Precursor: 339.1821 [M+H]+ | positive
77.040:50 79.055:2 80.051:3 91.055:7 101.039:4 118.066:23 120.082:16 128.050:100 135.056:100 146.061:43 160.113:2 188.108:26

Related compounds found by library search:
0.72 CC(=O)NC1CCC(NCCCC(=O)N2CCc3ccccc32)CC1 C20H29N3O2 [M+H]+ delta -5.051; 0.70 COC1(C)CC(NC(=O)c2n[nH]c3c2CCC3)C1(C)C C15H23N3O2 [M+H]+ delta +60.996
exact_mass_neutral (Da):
338.1743
Which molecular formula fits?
C19H22N4O2
Best-matching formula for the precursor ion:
C19H23N4O2+
Which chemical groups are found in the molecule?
amide, benzene ring, pyrazole
Elucidated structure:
c1(C2CC2)cc(C(=O)NCCCC(=O)N2CCc3ccccc32)n[nH]1
Which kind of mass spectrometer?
Bruker timsTOF Pro 2
Collision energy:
60 eV
CCS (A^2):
188.0
